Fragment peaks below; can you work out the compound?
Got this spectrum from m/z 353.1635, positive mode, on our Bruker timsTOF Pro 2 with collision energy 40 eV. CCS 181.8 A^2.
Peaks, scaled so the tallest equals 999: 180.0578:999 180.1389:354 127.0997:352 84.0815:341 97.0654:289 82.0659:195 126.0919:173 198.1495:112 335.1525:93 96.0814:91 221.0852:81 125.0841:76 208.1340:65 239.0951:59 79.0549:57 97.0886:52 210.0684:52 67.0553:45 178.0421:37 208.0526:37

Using [M+H]+, the arithmetic 353.1635 - 1.0073 gives 352.1562 Da for M.
Mass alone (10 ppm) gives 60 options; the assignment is C18H25ClN2O3, error +2.4 ppm, RDBE 7.
What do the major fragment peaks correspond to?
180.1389 C11H18NO+, loss of C7H8ClNO2
180.0578 C10H11ClN+, loss of C8H15NO3
127.0997 C7H13NO+, loss of C11H13ClNO2
126.0919 C7H12NO+, loss of C11H14ClNO2
97.0654 C6H9O+, loss of C12H17ClN2O2
84.0815 C5H10N+, loss of C13H16ClNO3; tetrahydropyridinium (piperidine type)
82.0659 C5H8N+, loss of C13H18ClNO3
For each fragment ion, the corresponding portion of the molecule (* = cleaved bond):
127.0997 *N(C)CC1(*)CCOCC1
126.0919 *N(C)CC1(*)CCOCC1
97.0654 *CC1(*)CCOCC1
Best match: CN(CC1(O)CCOCC1)C1CCCN(c2ccccc2Cl)C1=O [C18H25ClN2O3]
